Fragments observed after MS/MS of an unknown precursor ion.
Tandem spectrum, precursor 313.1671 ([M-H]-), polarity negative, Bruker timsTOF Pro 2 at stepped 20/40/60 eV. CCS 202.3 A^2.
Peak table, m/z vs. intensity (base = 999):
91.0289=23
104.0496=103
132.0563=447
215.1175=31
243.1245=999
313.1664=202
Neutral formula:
C17H22N4O2
Proposed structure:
CCCC(=O)N1CCCCC1C(=O)Nc1ccc2c[nH]nc2c1
